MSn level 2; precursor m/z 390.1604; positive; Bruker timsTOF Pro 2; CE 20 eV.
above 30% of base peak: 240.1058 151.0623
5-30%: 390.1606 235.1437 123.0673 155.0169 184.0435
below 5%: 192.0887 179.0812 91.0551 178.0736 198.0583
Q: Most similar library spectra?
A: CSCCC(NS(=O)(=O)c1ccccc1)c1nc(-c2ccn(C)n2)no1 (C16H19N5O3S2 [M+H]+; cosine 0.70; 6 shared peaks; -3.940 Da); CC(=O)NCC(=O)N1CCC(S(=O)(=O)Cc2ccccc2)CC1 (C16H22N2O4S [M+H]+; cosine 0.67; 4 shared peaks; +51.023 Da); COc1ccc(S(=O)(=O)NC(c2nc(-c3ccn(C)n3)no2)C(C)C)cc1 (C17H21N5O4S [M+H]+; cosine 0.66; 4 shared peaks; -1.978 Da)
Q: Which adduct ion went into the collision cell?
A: [M+H]+
Q: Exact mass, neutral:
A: 389.1522
Q: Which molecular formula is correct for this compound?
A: C18H23N5O3S
Q: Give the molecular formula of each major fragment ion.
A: 240.1058 C12H18NO2S+, 184.0435 C8H10NO2S+, 155.0169 C7H7O2S+, 151.0623 C6H7N4O+, 123.0673 C5H7N4+
Q: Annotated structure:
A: Cc1ccc(S(=O)(=O)NC(CC(C)C)c2nc(-c3ccn(C)n3)no2)cc1
